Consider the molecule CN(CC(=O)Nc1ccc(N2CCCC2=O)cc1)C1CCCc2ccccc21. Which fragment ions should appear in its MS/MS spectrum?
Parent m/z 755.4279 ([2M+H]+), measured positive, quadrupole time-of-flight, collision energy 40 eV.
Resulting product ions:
big peaks: m/z 248.1400 [C13H18N3O2+]	248.1450
mid-size peaks: m/z 246.1282	166.0966
